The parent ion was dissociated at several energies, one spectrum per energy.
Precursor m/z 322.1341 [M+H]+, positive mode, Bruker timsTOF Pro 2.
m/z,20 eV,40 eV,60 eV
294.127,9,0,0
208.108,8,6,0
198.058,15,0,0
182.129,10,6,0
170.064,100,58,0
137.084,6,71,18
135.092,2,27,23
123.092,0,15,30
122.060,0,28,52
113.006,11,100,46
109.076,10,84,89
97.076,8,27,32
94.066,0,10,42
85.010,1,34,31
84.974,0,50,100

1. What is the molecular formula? C14H19N5O2S
2. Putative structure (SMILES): CCc1nnsc1C(=O)NC1CCOC1c1cnn(C)c1C
